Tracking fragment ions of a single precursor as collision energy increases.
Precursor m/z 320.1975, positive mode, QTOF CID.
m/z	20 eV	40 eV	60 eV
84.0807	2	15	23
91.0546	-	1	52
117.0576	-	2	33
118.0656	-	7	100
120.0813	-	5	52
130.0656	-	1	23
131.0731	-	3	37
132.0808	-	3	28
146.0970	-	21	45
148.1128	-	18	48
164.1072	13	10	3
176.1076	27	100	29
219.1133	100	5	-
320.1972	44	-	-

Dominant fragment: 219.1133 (C12H15N2O2+) at low energy, 118.0656 (C8H8N+) at high energy.
{"adduct": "[M+H]+", "fragments": "219.1133 C12H15N2O2+; 176.1076 C11H14NO+; 164.1072 C10H14NO+; 148.1128 C10H14N+; 146.0970 C10H12N+; 132.0808 C9H10N+; 131.0731 C9H9N+; 130.0656 C9H8N+", "formula": "C17H25N3O3", "smiles": "O=C(NCc1ccccc1N1CCOCC1)N1CCCC(O)C1"}
